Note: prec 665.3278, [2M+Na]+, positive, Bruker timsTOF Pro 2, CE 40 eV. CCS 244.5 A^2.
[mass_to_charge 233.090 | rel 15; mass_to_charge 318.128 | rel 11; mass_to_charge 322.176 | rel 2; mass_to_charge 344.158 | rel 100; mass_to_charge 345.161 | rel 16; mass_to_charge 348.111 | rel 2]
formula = C16H23N3O4
precursor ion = C32H46N6NaO8+
fragments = 344.158 C16H23N3NaO4+
smiles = O=C(O)C1CCCCN1C(=O)CCc1nc(C2CCCC2)no1
